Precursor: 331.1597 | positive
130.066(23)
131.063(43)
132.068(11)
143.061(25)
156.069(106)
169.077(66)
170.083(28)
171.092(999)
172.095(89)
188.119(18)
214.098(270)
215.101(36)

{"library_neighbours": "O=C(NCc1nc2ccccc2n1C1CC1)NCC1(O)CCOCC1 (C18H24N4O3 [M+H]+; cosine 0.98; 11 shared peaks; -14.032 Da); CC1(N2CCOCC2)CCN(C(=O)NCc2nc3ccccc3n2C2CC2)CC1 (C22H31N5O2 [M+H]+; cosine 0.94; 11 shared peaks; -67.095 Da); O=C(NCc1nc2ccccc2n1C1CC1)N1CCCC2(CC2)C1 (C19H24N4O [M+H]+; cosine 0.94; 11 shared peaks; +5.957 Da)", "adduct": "[M+H]+", "formula": "C17H22N4OS", "fragments": "214.098 C12H12N3O+; 171.092 C11H11N2+; 169.077 C11H9N2+; 156.069 C10H8N2+; 131.063 C5H11N2S+", "groups": "urea, thioether, benzene ring, imidazole", "smiles": "c1(CNC(=O)NCC2(SC)CC2)nc2ccccc2n1C1CC1", "name": "1-[(1-cyclopropyl-1H-1,3-benzodiazol-2-yl)methyl]-3-{[1-(methylsulfanyl)cyclopropyl]methyl}urea", "instrument": "Bruker timsTOF Pro 2", "collision_energy": "40 eV", "ccs": "181.0"}
